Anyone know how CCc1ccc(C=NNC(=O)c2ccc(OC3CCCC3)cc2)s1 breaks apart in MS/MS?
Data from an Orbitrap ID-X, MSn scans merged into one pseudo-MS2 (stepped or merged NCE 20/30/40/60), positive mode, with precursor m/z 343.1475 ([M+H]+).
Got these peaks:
343.147/1000(C19H23N2O2S+) 121.028/932(C7H5O2+) 138.037/431(C7H8NS+) 65.038/374(C5H5+) 275.085/315(C14H15N2O2S+) 123.014/162(C6H5NS+) 189.091/151(C12H13O2+) 96.003/103(C5H4S+) 136.039/98(C7H6NO2+) 155.064/97(C7H11N2S+) 181.043/74(C8H9N2OS+) 111.044/72 67.054/66(C5H7+) 163.050/55(C8H7N2O2+) 111.026/53(C6H7S+) 95.049/49(C6H7O+) 44.979/44 120.044/42(C7H6NO+) 69.987/36 78.046/35(C6H6+)
